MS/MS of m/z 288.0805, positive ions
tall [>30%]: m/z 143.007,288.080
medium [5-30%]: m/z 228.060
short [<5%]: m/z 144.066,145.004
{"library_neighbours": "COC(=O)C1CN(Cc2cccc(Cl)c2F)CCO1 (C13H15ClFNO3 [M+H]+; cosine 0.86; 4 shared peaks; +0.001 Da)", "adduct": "[M+H]+", "candidate_formulas": "C12H7F2N7 (+0.4 ppm), C13H15ClFNO3 (+2.7 ppm), C9H14ClN7S (+4.3 ppm), C9H19FNO4PS (-8.4 ppm), C10H19ClFNO3S (-9.0 ppm); 42 CHNOPSFCl formulas within 10 ppm", "formula": "C13H15ClFNO3", "smiles": "COC(=O)C1CN(Cc2ccc(Cl)cc2F)CCO1", "instrument": "Bruker timsTOF Pro 2", "collision_energy": "20 eV", "ccs": "163.4"}
